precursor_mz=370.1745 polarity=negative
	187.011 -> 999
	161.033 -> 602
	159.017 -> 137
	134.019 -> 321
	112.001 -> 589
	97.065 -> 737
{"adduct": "[M-H]-", "neutral_mass": "371.1821", "candidate_formulas": "C18H24F3N3O2 (-0.8 ppm), C11H21F4N9O (+3.4 ppm), C16H29F3NO3P (-5.2 ppm); 57 CHNOPSFCl formulas within 10 ppm", "formula": "C18H24F3N3O2", "smiles": "O=C(Nc1cc(C(F)(F)F)ccn1)N1CCC(OCC2CCCC2)CC1", "instrument": "Bruker timsTOF Pro 2", "collision_energy": "60 eV", "ccs": "211.2"}
